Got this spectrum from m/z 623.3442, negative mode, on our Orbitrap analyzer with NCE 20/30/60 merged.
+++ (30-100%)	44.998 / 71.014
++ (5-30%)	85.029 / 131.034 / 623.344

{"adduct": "[M+HCOO]-", "neutral_mass": "578.3455", "candidate_formulas": "C24H52ClFN4O8 (+0.4 ppm), C32H50O9 (+0.9 ppm), C26H43FN10O4 (+1.2 ppm), C26H51FN6O3S2 (+2.1 ppm), C33H51FO5S (+3.2 ppm); 119 CHNOPSFCl formulas within 5 ppm", "formula": "C32H50O9", "class": "Lipids and lipid-like molecules > Steroids and steroid derivatives > Steroidal glycosides", "smiles": "CC1CCC2(OC1)OC1CC3C4CC=C5CC(O)CC(OC6OCC(O)C(O)C6O)C5(C)C4CCC3(C)C1(O)C2C"}
